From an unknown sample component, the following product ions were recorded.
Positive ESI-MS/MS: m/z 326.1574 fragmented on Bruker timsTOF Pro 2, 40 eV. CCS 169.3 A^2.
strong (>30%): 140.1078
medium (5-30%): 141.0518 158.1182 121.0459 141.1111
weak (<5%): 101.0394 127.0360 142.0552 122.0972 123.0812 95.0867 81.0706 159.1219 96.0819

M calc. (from [M+H]+): 326.1574 - 1.0073 = 325.1501 Da
Formula: C17H21F2NO3, +3.6 ppm, RDBE 7 (one of 33 candidates at 10 ppm).
Sub-formulas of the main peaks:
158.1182 C8H16NO2+, loss of C9H6F2O
141.0518 C8H7F2+, loss of C9H15NO3
140.1078 C8H14NO+, loss of C9H8F2O2
Interpreted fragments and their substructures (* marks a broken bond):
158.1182 *N1CCCCC1CCC(=O)O
141.0518 *CCc1cc(F)ccc1F
The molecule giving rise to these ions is O=C(O)CCC1CCCCN1C(=O)CCc1cc(F)ccc1F (C17H21F2NO3).
